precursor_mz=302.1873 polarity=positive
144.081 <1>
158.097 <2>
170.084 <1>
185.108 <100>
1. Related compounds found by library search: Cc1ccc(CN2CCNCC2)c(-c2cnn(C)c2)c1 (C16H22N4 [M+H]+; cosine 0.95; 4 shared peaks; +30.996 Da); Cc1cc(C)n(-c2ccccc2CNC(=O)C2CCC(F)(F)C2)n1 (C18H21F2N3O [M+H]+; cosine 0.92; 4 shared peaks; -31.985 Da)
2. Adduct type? [M+H]+
3. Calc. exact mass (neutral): 301.1790
4. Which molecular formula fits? C17H23N3O2
5. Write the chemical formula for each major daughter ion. 185.108 C12H13N2+
6. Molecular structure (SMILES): Cc1ccc(CNCC2(O)CCOC2)c(-c2cnn(C)c2)c1
7. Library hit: 3-[({[4-methyl-2-(1-methyl-1H-pyrazol-4-yl)phenyl]methyl}amino)methyl]oxolan-3-ol
8. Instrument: Bruker timsTOF Pro 2
9. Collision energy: 20 eV
10. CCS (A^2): 174.3
